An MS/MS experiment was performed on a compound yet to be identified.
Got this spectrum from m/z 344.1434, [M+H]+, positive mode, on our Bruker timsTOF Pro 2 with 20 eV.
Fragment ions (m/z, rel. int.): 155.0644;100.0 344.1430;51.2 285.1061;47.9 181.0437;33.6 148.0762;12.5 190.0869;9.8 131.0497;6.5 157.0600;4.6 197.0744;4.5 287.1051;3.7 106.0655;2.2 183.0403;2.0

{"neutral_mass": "343.1354", "precursor_ion": "C18H22N3O2S+", "fragments": "285.1061 C16H17N2OS+; 197.0744 C9H13N2OS+; 190.0869 C11H12NO2+; 181.0437 C8H9N2OS+; 155.0644 C7H11N2S+; 148.0762 C9H10NO+; 131.0497 C9H7O+", "formula": "C18H21N3O2S", "rdbe": "10", "groups": "amide, benzene ring, thiazole", "smiles": "c1(C(CC(=O)Nc2nc3c(s2)CCCC3)NC(C)=O)ccccc1"}
